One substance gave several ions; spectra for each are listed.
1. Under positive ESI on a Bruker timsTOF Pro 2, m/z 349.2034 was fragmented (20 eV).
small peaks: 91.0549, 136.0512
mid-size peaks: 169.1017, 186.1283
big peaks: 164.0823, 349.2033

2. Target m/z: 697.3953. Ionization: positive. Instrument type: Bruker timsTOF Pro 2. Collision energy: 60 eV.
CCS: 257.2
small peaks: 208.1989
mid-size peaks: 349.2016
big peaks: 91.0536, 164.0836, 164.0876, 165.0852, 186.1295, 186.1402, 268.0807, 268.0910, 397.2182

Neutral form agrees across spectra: 348.1961 from 349.2034 as [M+H]+, 348.1940 from 697.3953 as [2M+H]+.
FORMULA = C21H24N4O
FRAGMENTS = from the [2M+H]+ precursor, 349.2016 C21H25N4O+; 186.1295 C13H16N+; 164.0836 C8H10N3O+; 91.0536 C7H7+
SMILES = Cn1cc(NC(=O)N2C3C=C(c4ccccc4)CC2CC3)c(C2CC2)n1
